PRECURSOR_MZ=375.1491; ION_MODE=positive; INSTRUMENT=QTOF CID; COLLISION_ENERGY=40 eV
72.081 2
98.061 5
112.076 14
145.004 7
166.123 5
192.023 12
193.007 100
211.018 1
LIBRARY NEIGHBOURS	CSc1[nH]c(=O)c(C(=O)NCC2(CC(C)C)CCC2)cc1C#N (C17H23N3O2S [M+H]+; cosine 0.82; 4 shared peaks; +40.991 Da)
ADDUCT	[M+H]+
CANDIDATE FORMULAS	C18H22N4O3S (+1.5 ppm), C17H24ClFN2O4 (+2.6 ppm), C14H28ClFN2O4S (-6.4 ppm); 102 CHNOPSFCl formulas within 10 ppm
FORMULA	C18H22N4O3S
SMILES	CSc1[nH]c(=O)c(C(=O)NC2CCC(C(=O)N3CCCC3)C2)cc1C#N
